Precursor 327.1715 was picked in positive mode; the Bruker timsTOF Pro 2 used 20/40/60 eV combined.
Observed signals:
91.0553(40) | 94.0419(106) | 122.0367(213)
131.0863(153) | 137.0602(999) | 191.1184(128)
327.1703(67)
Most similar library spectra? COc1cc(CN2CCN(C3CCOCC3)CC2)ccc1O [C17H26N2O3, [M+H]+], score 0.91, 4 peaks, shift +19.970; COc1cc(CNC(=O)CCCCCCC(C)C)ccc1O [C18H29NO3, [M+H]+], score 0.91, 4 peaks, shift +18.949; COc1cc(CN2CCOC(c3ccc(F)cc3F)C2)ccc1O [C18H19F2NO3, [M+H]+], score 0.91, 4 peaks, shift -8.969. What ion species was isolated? [M+H]+. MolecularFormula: C19H22N2O3. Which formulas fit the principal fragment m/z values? 137.0602 C8H9O2+, 131.0863 C10H11+, 122.0367 C7H6O2+. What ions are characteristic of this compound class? 91.0553 = benzyl/tropylium. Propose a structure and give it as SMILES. COc1cc(CNC(=O)NC2(C)Cc3ccccc3C2)ccc1O.
